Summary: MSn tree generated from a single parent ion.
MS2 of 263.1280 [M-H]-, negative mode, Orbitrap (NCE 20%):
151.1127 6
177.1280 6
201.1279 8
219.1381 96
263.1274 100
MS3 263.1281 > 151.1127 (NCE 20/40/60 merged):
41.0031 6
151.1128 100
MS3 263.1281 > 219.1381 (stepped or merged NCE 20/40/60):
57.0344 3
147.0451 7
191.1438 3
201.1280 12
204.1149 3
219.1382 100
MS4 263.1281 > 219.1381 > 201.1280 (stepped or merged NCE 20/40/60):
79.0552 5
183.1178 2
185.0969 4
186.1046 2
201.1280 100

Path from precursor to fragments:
C15H19O4- -(CO2)-> C14H19O2- -(H2O)-> C14H17O-
Formula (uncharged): C15H20O4
NP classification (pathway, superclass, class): Terpenoids > Sesquiterpenoids
Structure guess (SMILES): CC1=C2CC3OC3(C)CCC3OC3(C)CC2OC1=O
It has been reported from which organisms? Vepris unifoliolata, Smyrnium olusatrum
